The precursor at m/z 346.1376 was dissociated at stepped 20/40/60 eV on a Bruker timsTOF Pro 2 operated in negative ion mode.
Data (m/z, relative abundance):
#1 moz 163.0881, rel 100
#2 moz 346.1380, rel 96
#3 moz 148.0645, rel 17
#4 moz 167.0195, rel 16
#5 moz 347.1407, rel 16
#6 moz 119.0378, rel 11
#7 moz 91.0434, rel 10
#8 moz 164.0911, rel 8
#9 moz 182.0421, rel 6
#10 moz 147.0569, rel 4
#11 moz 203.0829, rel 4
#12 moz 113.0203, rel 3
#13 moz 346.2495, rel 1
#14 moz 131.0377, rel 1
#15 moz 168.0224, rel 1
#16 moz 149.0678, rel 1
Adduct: [M-H]-
Deduce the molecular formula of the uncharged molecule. C18H19F2N3O2
Fragment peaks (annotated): 203.0829 C11H11N2O2-; 182.0421 C9H6F2NO-; 167.0195 C8H3F2NO-; 163.0881 C9H11N2O-; 148.0645 C8H8N2O-; 147.0569 C8H7N2O-; 119.0378 C7H5NO-
Which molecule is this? 4-{2-[(3,4-difluorophenyl)(methyl)amino]acetamido}-N,N-dimethylbenzamide
Give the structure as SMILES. CN(C)C(=O)c1ccc(NC(=O)CN(C)c2ccc(F)c(F)c2)cc1
